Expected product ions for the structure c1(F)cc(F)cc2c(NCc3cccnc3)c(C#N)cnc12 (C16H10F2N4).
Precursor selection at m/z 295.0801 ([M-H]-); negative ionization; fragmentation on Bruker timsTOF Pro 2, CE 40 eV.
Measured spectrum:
s, 30-100%	183.0240, 169.0208, 189.0277, 90.0104, 182.0164
m, 5-30%	202.0223, 203.0301, 163.0181
w, 0-5%	176.0183, 156.0124, 144.0257, 295.0784
